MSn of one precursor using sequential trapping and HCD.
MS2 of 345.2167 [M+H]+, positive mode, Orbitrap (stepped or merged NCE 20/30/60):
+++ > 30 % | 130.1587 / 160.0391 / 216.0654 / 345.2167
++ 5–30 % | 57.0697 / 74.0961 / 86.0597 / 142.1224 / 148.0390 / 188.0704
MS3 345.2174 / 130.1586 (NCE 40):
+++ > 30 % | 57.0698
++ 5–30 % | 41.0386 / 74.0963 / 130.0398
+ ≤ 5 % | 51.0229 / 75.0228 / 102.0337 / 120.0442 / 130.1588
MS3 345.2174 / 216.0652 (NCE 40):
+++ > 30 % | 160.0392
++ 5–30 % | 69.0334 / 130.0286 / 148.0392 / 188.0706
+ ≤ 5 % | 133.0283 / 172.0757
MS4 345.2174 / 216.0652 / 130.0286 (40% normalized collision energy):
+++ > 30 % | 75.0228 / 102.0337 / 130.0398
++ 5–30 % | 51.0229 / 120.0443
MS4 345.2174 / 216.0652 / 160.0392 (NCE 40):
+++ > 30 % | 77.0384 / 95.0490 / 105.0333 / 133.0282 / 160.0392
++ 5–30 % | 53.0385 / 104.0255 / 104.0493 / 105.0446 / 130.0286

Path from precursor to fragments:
C20H29N2O3+, minus C12H9NO3 gives C8H20N+
C20H29N2O3+, minus C8H19N gives C12H10NO3+, minus C4H6O2 gives C8H4NO+
C20H29N2O3+, minus C8H19N gives C12H10NO3+, minus C3H4O gives C9H6NO2+
Formula	C20H28N2O3
Smiles	CC(C)CN(CC(C)C)C(=O)CCCN1C(=O)c2ccccc2C1=O
